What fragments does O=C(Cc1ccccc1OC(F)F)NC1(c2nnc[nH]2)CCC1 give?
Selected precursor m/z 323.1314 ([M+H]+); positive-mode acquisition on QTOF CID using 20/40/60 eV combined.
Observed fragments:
[
• 78.0345 ... 69
• 83.0300 ... 22
• 95.0611 ... 59
• 107.0486 ... 80 = C7H7O+
• 109.0454 ... 162
• 122.0720 ... 999
• 139.0984 ... 140 = C6H11N4+
• 157.0465 ... 78 = C8H7F2O+
• 323.1320 ... 96 = C15H17F2N4O2+
]
Collision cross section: 169.1
